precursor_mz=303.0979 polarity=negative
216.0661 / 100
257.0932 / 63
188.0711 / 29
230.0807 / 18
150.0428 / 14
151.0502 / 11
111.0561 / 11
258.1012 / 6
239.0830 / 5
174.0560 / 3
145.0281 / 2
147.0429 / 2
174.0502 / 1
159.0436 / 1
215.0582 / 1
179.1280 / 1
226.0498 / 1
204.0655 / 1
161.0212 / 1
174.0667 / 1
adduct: [M+HCOO]-
candidate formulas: C14H14N2O3 (-2.9 ppm), C7H11FN8O2 (+3.1 ppm), C10H10N8O (+7.5 ppm), C12H19O4P (-9.3 ppm), C13H19ClO3 (-10.0 ppm); 24 CHNOPSFCl formulas within 10 ppm
formula: C14H14N2O3
neutral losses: CH2O2 (formic acid from the adduct) to 257.0932
smiles: N#CCC1(O)CN(C(=O)C2Cc3ccccc3O2)C1
instrument: Bruker timsTOF Pro 2
collision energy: 20 eV
ccs: 171.3
